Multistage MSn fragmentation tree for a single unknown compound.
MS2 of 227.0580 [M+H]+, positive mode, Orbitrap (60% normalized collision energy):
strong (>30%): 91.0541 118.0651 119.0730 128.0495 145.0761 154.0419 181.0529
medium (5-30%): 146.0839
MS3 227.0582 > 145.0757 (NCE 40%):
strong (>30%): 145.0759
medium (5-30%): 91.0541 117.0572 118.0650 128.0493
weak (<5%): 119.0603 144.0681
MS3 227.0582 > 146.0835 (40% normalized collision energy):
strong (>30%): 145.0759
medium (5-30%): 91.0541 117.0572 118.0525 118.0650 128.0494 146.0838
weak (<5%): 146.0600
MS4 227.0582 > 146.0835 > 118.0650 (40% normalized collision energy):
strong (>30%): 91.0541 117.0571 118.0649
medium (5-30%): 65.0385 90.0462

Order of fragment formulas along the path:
C10H12ClN2O2+ -(CH3ClO2)-> C9H9N2+
C10H12ClN2O2+ -(CH2ClO2)-> C9H10N2+ -(CH2N)-> C8H8N+
FORMULA: C10H11ClN2O2
SMILES: O=C(O)c1ccc(Cl)c(N2CCCC2)n1
